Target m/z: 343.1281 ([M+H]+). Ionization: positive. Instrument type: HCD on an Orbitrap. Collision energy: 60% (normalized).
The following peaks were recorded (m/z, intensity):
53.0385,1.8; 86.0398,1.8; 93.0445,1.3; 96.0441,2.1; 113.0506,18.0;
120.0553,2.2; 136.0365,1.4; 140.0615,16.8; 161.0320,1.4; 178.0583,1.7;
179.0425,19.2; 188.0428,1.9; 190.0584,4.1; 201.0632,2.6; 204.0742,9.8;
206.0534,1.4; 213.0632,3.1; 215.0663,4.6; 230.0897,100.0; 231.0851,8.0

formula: C14H14F4N6
smiles: Cc1cc(C(F)(F)F)nc(N2CCN(c3ncncc3F)CC2)n1
